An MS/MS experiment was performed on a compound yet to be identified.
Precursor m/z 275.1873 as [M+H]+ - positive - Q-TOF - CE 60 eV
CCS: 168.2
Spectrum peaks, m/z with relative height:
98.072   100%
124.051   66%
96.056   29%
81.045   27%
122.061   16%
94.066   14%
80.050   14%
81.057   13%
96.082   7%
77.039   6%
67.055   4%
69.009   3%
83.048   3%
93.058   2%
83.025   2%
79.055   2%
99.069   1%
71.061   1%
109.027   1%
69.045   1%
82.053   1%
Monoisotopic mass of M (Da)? 274.1794. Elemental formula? C15H22N4O. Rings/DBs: 7. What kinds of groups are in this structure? amide; pyrazole. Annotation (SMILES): CCC(C)n1nc(NC(=O)c2[nH]c(C)cc2C)cc1C. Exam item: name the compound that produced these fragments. N-[1-(butan-2-yl)-5-methyl-1H-pyrazol-3-yl]-3,5-dimethyl-1H-pyrrole-2-carboxamide.
